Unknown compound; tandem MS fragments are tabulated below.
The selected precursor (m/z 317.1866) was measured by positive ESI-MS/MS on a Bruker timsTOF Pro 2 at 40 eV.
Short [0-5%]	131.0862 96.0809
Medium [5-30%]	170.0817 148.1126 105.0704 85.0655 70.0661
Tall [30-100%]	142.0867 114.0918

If [M+H]+ is correct, the neutral compound is 317.1866 - 1.0073 = 316.1793 Da.
24 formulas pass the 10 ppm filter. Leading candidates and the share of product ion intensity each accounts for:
C15H25FN2O4 -1.6 ppm, 96%
C18H24N2O3 +2.0 ppm, 97%
C15H28N2O3S -8.7 ppm, 96%
Parsimony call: C18H24N2O3 (+2.0 ppm, RDBE 8) beats C15H25FN2O4, which covers the fragments equally but needs more heteroatom kinds.
Going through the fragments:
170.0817 C8H12NO3+, loss of C10H13N
148.1126 C10H14N+, loss of C8H11NO3
142.0867 C7H12NO2+, loss of C11H13NO
114.0918 C6H12NO+, loss of C12H13NO2
105.0704 C8H9+, loss of C10H16N2O3
85.0655 C5H9O+, loss of C13H16N2O2
70.0661 C4H8N+, loss of C14H17NO3
Which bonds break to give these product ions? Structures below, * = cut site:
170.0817 *C(=O)CN1CCCCC(O)C1=O
148.1126 *N1CCCc2ccccc2C1
142.0867 *CN1CCCCC(O)C1=O
85.0655 *CCCCC(*)O
What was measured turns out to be O=C(CN1CCCCC(O)C1=O)N1CCCc2ccccc2C1, i.e. C18H24N2O3.
The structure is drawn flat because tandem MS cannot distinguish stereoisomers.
